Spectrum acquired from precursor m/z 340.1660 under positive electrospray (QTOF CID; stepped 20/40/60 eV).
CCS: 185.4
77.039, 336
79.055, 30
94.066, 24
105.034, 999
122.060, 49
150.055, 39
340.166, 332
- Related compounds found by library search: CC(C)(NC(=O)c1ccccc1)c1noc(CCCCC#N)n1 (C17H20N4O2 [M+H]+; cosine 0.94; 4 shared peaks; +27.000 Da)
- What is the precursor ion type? [M+H]+
- Formulas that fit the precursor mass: C19H21N3O3 (+1.3 ppm), C14H24F3N3OS (-1.5 ppm), C14H22ClN7O (+3.8 ppm), C9H22FN9O2S (-4.1 ppm); 45 CHNOPSFCl formulas within 10 ppm
- Which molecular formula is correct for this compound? C19H21N3O3
- Formula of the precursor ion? C19H22N3O3+
- Interpreted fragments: 150.055 C8H8NO2+; 122.060 C7H8NO+; 105.034 C7H5O+; 77.039 C6H5+
- m/z 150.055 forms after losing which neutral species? C11H14N2O
- Top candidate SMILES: CCc1cc(C(=O)N2CCN(C(=O)c3ccccc3)CC2)cc(=O)[nH]1
